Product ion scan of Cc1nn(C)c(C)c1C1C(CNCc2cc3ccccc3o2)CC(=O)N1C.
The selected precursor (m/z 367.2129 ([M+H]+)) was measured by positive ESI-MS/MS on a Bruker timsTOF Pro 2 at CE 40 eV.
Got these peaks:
131.050=1.00,208.145=0.23,149.108=0.11,111.092=0.03,177.103=0.02.
CCS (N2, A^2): 181.6
